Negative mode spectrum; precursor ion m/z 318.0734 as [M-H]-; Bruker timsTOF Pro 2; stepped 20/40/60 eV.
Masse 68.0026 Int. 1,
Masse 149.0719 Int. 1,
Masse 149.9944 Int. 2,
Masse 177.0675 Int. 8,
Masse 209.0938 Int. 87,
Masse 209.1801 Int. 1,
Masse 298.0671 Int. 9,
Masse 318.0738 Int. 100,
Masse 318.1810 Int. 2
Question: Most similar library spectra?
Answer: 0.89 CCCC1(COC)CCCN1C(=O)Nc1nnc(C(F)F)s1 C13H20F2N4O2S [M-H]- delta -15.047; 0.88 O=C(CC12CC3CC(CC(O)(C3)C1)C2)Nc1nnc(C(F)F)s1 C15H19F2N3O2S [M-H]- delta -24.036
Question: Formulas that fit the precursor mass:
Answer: C12H15F2N3O3S (+1.4 ppm), C16H18NO2PS (+3.4 ppm), C15H9N7O2 (-3.4 ppm), C7H13F4N7OS (-9.9 ppm); 69 CHNOPSFCl formulas within 10 ppm
Question: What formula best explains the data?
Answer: C12H15F2N3O3S
Question: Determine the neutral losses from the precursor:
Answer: FH (hydrogen fluoride) to 298.0671
Question: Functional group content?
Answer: ester, amide, methoxy
Question: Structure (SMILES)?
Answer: COC(=O)C1CCCC(C(=O)Nc2nnc(C(F)F)s2)C1
